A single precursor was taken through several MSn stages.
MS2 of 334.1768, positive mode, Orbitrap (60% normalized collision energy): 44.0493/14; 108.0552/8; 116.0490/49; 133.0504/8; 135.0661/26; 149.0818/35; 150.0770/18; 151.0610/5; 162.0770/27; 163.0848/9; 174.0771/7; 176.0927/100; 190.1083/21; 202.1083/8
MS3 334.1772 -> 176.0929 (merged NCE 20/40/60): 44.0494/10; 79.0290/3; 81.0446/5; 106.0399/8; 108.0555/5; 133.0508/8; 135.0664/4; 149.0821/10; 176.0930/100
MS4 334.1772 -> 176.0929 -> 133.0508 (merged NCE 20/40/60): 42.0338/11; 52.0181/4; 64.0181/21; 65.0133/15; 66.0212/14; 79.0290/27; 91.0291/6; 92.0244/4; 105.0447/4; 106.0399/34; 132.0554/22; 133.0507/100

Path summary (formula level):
C18H20N7+ -(C10H10N2)-> C8H10N5+ -(C2H5N)-> C6H5N4+
ADDUCT	[M+H]+
FORMULA	C18H19N7
SMILES	Cn1cnc2ncnc(N3CCN(Cc4ccc(C#N)cc4)CC3)c21
